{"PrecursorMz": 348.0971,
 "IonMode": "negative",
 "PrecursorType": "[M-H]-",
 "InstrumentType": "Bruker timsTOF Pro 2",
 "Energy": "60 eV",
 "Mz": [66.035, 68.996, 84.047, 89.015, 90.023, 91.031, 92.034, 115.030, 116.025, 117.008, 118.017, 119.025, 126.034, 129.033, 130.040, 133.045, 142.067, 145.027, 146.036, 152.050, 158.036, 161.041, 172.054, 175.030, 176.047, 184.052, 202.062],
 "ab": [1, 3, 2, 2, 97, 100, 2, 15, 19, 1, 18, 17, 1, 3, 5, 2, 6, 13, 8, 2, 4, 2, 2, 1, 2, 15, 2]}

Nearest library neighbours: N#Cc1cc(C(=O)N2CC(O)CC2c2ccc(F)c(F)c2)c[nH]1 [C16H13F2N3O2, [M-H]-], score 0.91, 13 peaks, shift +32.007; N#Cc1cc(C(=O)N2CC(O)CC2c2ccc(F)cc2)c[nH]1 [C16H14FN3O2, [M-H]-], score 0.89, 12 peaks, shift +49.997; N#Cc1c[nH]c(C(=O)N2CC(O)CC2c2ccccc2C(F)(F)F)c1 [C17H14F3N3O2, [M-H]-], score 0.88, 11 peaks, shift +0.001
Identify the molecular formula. C17H14F3N3O2
List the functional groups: amide, alcohol, nitrile, benzene ring, pyrrolidine, trifluoromethyl
Proposed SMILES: N#Cc1cc(C(=O)N2CC(O)CC2c2ccccc2C(F)(F)F)c[nH]1
